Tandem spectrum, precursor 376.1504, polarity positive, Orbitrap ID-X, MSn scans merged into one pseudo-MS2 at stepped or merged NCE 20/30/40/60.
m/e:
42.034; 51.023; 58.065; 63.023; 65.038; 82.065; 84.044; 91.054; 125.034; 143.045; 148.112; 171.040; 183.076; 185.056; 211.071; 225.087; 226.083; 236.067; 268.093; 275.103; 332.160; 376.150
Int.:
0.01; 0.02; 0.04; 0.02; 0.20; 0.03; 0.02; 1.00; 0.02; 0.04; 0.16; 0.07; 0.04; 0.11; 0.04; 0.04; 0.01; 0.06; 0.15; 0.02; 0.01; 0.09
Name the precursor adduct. [M+H]+. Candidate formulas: C18H21N3O6 (+0.2 ppm), C16H21ClF3N5 (-1.7 ppm), C16H26NO7P (-4.2 ppm); 47 CHNOPSFCl formulas within 5 ppm. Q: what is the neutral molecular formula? C18H21N3O6. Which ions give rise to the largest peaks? 268.093 C11H14N3O5+; 236.067 C10H10N3O4+; 211.071 C9H11N2O4+; 185.056 C7H9N2O4+; 171.040 C6H7N2O4+; 148.112 C10H14N+; 143.045 C5H7N2O3+; 91.054 C7H7+. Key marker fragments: 91.054 = benzyl/tropylium. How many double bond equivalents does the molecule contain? 10. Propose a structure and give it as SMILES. COC(=O)c1nc(C(C)(C)NC(=O)OCc2ccccc2)n(C)c(=O)c1O.
